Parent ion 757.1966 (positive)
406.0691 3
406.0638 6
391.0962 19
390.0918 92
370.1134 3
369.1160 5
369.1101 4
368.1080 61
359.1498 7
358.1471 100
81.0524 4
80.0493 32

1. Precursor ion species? [2M+Na]+
2. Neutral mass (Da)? 367.1024
3. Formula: C16H21N3O3S2
4. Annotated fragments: 390.0918 C16H21N3NaO3S2+, 80.0493 C5H6N+
5. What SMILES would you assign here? CC1CCN(S(=O)(=O)c2ccc(C(=O)NCc3ccc[nH]3)s2)CC1
6. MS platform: Bruker timsTOF Pro 2
7. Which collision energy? stepped 20/40/60 eV
8. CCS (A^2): 260.9
